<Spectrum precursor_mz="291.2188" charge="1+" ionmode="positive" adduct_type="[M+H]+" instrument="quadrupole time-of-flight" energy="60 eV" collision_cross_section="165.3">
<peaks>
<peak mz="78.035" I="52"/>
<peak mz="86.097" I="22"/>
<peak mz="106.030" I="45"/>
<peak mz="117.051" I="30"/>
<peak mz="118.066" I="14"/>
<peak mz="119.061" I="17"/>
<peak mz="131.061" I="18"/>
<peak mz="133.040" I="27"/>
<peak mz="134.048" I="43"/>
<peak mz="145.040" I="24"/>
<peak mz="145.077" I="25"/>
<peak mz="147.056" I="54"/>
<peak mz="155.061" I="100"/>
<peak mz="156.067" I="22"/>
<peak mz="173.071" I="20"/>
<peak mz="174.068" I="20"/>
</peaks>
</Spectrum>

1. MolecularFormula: C16H26N4O
2. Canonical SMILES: CCN(CC)C1CCN(c2ncccc2C(=O)N(C)C)C1
